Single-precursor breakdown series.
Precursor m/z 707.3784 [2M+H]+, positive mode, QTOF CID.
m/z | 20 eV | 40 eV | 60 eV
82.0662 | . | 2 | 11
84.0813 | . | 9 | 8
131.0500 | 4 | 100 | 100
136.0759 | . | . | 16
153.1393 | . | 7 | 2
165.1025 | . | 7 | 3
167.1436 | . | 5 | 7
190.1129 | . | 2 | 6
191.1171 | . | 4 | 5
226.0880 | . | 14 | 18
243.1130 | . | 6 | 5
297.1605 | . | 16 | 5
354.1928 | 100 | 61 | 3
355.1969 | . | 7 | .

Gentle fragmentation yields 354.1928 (C19H24N5O2+) as the main ion, while stronger fragmentation makes 131.0500 (C9H7O+) the main ion.
fragments: 354.1928 C19H24N5O2+; 131.0500 C9H7O+; 82.0662 C5H8N+
formula: C19H23N5O2
smiles: Cc1c(C(=O)N(C)Cc2cc3ccccc3o2)nnn1C1CCNCC1
